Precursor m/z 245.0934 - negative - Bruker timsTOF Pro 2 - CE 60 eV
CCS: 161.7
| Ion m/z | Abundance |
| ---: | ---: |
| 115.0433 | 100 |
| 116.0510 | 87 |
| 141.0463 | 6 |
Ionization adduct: [M-H]-. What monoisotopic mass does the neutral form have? 246.1004. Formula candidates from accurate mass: C13H14N2O3 (+1.0 ppm), C8H17F3N2OS (-2.8 ppm), C8H15ClN6O (+4.4 ppm), C11H19O4P (-5.8 ppm), C8H14F4N2O2 (+6.2 ppm); 15 CHNOPSFCl formulas within 10 ppm. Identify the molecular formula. C13H14N2O3. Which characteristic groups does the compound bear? ester; amide; methoxy; benzene ring; indole. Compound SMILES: COC(=O)C(C)NC(=O)c1ccc2[nH]ccc2c1.
